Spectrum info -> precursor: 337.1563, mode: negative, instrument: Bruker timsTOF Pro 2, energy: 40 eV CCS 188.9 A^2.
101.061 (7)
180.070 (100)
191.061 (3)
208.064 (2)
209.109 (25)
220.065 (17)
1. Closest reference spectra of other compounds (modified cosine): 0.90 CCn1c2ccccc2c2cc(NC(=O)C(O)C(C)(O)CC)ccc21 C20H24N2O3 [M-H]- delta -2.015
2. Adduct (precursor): [M-H]-
3. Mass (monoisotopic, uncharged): 338.1630
4. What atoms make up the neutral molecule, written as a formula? C20H22N2O3
5. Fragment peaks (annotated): 220.065 C14H8N2O-; 209.109 C14H13N2-; 191.061 C13H7N2-; 180.070 C12H8N2-; 101.061 C5H9O2-
6. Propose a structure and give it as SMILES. CCn1c2ccccc2c2cc(NC(=O)C(O)C3(O)CCC3)ccc21
7. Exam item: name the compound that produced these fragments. N-(9-ethyl-9H-carbazol-3-yl)-2-hydroxy-2-(1-hydroxycyclobutyl)acetamide
